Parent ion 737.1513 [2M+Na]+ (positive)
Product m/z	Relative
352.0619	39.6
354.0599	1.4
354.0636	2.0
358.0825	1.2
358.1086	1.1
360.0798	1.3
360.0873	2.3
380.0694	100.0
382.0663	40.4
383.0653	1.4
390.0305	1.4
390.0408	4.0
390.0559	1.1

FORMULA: C14H14ClF2N5O2
INSTRUMENT: Bruker timsTOF Pro 2
COLLISION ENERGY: 20 eV
CCS: 242.4
